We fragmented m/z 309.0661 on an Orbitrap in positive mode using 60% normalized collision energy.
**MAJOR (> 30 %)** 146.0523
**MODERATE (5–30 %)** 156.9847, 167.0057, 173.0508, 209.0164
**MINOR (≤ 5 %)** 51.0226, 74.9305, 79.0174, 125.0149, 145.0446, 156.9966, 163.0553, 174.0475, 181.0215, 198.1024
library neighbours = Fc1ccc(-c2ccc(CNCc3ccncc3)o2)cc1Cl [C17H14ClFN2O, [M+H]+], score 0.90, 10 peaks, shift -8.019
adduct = [M+H]+
neutral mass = 308.0589
candidate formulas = C12H10ClFN6O (-0.1 ppm), C14H13ClF4O (-0.9 ppm), C9H19ClF2N2OS2 (-2.3 ppm); 41 CHNOPSFCl formulas within 5 ppm
formula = C12H10ClFN6O
groups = benzene ring; furan; aryl fluoride; aryl chloride
smiles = Nc1nnnn1NCc1ccc(-c2ccc(F)c(Cl)c2)o1
